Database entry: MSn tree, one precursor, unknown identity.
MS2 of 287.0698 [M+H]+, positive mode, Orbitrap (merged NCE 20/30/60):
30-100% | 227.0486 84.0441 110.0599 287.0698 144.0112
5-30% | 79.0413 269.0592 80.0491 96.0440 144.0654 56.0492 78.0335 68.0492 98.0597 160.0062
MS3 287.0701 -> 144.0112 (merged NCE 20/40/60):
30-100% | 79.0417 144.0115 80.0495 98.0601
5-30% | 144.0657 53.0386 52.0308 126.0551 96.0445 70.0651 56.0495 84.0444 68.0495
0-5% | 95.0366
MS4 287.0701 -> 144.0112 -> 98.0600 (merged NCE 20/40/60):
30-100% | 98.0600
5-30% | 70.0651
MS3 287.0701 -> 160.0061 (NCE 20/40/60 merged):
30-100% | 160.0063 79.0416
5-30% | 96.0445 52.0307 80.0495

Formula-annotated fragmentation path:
C11H15N2O5S+ -(C6H9NO3)-> C5H6NO2S+
C11H15N2O5S+ -(C6H9NO2)-> C5H6NO3S+
State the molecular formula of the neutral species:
C11H14N2O5S
SMILES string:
O=C(O)CC1CN(S(=O)(=O)c2cccnc2)CCO1
